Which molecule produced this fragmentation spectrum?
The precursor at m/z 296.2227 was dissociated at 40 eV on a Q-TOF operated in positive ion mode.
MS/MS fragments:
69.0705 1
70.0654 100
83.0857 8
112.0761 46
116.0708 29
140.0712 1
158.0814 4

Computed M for [M+H]+: 296.2227 - 1.0073 = 295.2154
Note: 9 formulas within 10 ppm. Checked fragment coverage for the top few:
C10H29N7OS 0.0 ppm, 76%
C17H29NO3 +2.3 ppm, 100%
C15H26FN5 -6.1 ppm, 82%
The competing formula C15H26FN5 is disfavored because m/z 116.0708, explained by C17H29NO3 as C5H10NO2+, is not a subformula ion of it.
On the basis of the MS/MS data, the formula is C17H29NO3 (+2.3 ppm; 4 rings and double bonds).
My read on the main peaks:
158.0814 C7H12NO3+, loss of C10H18
116.0708 C5H10NO2+, loss of C12H20O
112.0761 C6H10NO+, loss of C11H20O2
83.0857 C6H11+, loss of C11H19NO3
70.0654 C4H8N+, loss of C13H22O3; pyrrolinium (proline/pyrrolidine immonium)
Give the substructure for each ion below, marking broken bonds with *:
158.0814 *OC(=O)C1CCCN1C(C)=O
116.0708 *OC(=O)C1CCCN1*
112.0761 *C1CCCN1C(C)=O
70.0654 *C1CCCN1*
The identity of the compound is CC(=O)N1CCCC1C(=O)OC1CCC(C(C)(C)C)CC1, formula C17H29NO3.
